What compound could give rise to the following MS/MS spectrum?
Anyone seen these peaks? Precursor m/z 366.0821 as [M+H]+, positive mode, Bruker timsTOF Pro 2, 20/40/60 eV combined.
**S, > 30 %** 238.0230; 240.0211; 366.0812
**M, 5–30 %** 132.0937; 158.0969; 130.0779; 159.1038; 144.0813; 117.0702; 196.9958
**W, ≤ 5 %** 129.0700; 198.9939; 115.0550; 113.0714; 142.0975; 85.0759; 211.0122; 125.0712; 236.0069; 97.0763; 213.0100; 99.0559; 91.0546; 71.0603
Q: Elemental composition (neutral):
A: C16H20BrN3O2
Q: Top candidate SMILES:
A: Cc1cc(Br)cc2c1CN(CC(=O)N1CCNC(=O)C1)CC2
